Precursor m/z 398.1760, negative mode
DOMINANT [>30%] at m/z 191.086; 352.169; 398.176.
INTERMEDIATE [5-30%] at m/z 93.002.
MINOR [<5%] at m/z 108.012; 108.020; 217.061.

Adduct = [M+HCOO]-
Candidate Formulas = C17H27N3O3S (+1.4 ppm), C15H32NO4PS (-3.3 ppm), C17H24FN3O4 (+7.7 ppm), C13H23N9OS (+9.0 ppm), C14H23N7O4 (-9.5 ppm); 41 CHNOPSFCl formulas within 10 ppm
Formula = C17H27N3O3S
Fragments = 352.169 C17H26N3O3S-; 191.086 C7H15N2O2S-; 93.002 C2H5O2S-
Neutral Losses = CH2O2 (formic acid from the adduct) to 352.169
Smiles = CCS(=O)(=O)N1CCC(NC(=O)NC(C)c2ccccc2C)CC1
Instrument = Bruker timsTOF Pro 2
Collision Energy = 20/40/60 eV combined
Ccs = 196.2
